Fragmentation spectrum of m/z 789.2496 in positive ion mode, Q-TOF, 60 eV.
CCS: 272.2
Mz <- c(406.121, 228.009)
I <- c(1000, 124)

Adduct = [2M+Na]+
Formula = C20H21N3O3S
Fragments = 228.009 C10H7NNaO2S+
Groups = amide, lactam, aniline nitrogen, thioether, benzene ring, morpholine
Smiles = O=C(CN1C(=O)CSc2ccccc21)Nc1ccccc1N1CCOCC1
